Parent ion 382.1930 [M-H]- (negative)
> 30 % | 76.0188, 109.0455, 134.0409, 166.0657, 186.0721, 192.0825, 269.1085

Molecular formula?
C22H26FN3O2
Parent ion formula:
C22H25FN3O2-
Give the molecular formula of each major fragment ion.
192.0825 C11H11FNO-; 186.0721 C12H9FN-; 166.0657 C12H8N-; 109.0455 C7H6F-; 76.0188 C5H2N-
What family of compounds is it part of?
Organoheterocyclic compounds > Pyridines and derivatives > Phenylpyridines
Elucidated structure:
c1(C(=O)NC2CC2)cc(F)c(C)c(-c2ccc(C(=O)NCC(C)(C)C)cn2)c1
Identified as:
Losmapimod
Instrument:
Orbitrap ID-X
Which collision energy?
NCE 60%
